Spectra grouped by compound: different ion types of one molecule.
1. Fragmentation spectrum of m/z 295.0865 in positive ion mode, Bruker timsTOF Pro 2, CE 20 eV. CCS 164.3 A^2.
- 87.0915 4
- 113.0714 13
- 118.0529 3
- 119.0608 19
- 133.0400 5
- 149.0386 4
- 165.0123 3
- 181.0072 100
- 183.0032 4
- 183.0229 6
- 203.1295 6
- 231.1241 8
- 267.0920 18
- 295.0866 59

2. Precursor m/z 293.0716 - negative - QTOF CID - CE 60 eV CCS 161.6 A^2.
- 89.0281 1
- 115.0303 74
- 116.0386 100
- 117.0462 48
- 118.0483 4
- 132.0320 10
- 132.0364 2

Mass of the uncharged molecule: 294.0792 from 295.0865 as [M+H]+; 294.0789 from 293.0716 as [M-H]-.
Question: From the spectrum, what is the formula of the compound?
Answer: C12H14N4O3S
Question: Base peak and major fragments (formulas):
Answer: from the [M+H]+ precursor, 267.0920 C11H15N4O2S+; 183.0229 C7H7N2O2S+; 181.0072 C7H5N2O2S+; 119.0608 C7H7N2+; 113.0714 C5H9N2O+
Question: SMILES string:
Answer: CC1CN(S(=O)(=O)c2c[nH]c3ncccc23)CC(=O)N1
